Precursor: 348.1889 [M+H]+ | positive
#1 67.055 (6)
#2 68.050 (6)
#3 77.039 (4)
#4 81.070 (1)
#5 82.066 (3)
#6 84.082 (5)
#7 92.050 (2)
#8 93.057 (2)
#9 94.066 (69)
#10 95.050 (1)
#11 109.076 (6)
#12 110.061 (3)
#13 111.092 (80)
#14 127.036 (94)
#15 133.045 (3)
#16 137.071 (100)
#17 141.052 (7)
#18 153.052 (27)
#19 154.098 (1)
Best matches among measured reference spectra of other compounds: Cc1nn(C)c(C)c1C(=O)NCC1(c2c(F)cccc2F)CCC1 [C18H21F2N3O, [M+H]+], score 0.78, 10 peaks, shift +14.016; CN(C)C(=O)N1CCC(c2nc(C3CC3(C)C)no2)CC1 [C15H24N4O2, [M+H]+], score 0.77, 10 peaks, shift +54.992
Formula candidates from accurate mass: C19H23F2N3O (+2.0 ppm), C12H26N7O3P (-5.3 ppm), C12H20F3N9 (+6.5 ppm), C12H28F2N3O4P (+8.9 ppm); 35 CHNOPSFCl formulas within 10 ppm
Predicted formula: C19H23F2N3O
PRECURSOR_FORMULA: C19H24F2N3O+
Fragment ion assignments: 153.052 C9H7F2+, 137.071 C7H9N2O+, 127.036 C7H5F2+, 111.092 C6H11N2+, 94.066 C6H8N+
Key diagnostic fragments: 84.082 = tetrahydropyridinium (piperidine type)
Can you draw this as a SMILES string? N#CC1CCN(C(=O)NCC2(c3c(F)cccc3F)CCCC2)CC1
Instrument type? Bruker timsTOF Pro 2
Collision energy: 40 eV
Collision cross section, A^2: 180.2
